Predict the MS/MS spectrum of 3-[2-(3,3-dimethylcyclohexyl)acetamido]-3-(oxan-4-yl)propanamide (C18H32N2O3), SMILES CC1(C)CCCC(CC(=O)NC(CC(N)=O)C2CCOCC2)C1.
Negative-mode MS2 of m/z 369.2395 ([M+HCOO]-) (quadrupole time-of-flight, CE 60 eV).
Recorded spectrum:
{"peakList": {"121.075": 136, "134.063": [294, "C8H8NO-"], "154.085": 93, "168.141": [999, "C10H18NO-"], "234.185": 935}}
Collision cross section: 192.7
